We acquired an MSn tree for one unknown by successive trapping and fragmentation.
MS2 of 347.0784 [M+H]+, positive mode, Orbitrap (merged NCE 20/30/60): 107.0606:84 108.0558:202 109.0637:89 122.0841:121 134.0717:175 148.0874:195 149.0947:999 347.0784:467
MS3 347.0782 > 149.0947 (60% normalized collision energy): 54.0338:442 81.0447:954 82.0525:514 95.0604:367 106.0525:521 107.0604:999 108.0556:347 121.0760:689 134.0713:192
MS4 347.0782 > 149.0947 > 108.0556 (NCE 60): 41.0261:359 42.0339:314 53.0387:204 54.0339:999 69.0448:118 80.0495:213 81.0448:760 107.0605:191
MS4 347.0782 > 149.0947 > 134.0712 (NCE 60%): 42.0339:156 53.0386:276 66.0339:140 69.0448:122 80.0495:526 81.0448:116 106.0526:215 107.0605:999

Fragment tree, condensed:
C13H14F3N4O2S+ -(C5H3F3NO2S)-> C8H11N3+ -(C3H5)-> C5H6N3+
C13H14F3N4O2S+ -(C5H3F3NO2S)-> C8H11N3+ -(CH3)-> C7H8N3+
Formula: C13H13F3N4O2S
Smiles: O=S(=O)(Nc1cnc(CC2CC2)nc1)c1c[nH]c(C(F)(F)F)c1
